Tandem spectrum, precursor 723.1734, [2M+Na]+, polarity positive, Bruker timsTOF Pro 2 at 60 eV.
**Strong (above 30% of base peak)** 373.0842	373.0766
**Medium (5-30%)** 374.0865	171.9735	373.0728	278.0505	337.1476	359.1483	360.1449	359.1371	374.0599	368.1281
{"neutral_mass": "350.0912", "formula": "C14H17F3N2O3S", "groups": "amide, sulfonamide, benzene ring, pyrrolidine, trifluoromethyl", "smiles": "CN(C)C(=O)C1CCCN1S(=O)(=O)c1cccc(C(F)(F)F)c1"}
